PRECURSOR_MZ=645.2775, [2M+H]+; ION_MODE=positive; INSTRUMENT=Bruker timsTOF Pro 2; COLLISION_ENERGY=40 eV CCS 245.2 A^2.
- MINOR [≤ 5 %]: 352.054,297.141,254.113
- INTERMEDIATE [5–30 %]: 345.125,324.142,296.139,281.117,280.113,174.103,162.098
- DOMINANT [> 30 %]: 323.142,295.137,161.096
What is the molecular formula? C17H15FN6
What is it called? 4-fluoro-3-({[4-methyl-3-(5-methyl-1H-1,2,3,4-tetrazol-1-yl)phenyl]amino}methyl)benzonitrile
Annotation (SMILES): n1nnc(C)n1-c1cc(NCc2cc(C#N)ccc2F)ccc1C
